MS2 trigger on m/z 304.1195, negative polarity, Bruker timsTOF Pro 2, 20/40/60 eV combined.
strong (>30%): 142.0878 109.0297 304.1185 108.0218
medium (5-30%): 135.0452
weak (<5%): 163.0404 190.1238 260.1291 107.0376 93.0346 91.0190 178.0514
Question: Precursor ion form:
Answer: [M-H]-
Question: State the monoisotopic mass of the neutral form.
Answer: 305.1263
Question: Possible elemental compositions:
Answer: C16H19NO5 (+1.5 ppm), C9H16F5N5O (-2.4 ppm), C10H20N5O4P (+4.9 ppm), C14H16FN5O2 (-6.6 ppm); 30 CHNOPSFCl formulas within 10 ppm
Question: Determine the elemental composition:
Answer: C16H19NO5
Question: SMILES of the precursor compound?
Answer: O=C(NC1(C(=O)O)CCCCC1)C1COc2ccccc2O1
